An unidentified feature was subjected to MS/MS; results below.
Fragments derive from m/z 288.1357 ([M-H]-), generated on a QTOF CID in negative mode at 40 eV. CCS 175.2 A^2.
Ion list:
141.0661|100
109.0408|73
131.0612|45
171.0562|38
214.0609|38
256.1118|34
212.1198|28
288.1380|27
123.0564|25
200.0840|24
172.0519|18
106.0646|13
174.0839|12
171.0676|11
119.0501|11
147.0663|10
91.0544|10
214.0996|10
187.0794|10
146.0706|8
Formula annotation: C15H19N3O3
Structure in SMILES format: COC(C)(C)c1nc(CC(=O)Nc2ccc(C)cc2)no1
